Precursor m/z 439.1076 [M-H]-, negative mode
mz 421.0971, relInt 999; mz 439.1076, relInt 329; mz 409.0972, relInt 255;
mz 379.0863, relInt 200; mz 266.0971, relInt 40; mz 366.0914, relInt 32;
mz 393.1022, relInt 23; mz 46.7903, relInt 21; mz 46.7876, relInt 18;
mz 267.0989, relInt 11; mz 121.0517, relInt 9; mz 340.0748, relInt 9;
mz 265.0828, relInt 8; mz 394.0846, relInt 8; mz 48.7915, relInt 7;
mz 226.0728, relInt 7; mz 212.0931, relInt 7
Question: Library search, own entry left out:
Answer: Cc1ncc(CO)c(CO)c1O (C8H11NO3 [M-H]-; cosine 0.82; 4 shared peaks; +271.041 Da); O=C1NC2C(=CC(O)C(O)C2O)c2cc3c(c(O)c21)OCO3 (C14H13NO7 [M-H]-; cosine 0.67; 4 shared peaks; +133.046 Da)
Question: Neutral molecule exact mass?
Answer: 440.1164
Question: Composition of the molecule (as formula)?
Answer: C21H18ClFN6O2
Question: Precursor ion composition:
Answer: C21H17ClFN6O2-
Question: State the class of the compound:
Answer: Diazines / Pyrimidines and pyrimidine derivatives
Question: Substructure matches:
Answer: alcohol, benzene ring, pyridine, pyrazole, pyrimidine, aryl fluoride, aryl chloride
Question: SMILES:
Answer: Cn1nccc1Nc1nccc(-c2ccn(C(CO)c3ccc(Cl)c(F)c3)c(=O)c2)n1
Question: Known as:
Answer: Ravoxertinib
Question: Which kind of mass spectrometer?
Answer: Orbitrap ID-X
Question: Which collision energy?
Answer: NCE 30
